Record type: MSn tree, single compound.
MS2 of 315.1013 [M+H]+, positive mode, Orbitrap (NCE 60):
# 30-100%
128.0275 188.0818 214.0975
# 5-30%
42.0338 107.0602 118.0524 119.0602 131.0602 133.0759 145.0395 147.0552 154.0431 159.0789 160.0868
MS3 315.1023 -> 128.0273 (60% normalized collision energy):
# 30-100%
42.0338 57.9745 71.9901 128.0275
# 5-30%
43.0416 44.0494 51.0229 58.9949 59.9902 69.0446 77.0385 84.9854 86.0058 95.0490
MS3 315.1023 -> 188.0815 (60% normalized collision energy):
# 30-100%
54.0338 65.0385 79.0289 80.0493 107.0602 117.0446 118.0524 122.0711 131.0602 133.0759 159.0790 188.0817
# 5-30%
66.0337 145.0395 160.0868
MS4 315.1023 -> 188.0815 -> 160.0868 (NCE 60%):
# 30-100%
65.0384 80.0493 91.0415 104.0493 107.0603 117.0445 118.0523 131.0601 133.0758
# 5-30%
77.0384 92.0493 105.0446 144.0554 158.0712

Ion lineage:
C14H15N6OS+ -(C10H9N3O)-> C4H6N3S+
C14H15N6OS+ -(C4H5N3S)-> C10H10N3O+ -(CO)-> C9H10N3+
{"formula": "C14H14N6OS", "smiles": "c1coc(-c2ccc(N3CCN(c4nncs4)CC3)nn2)c1"}
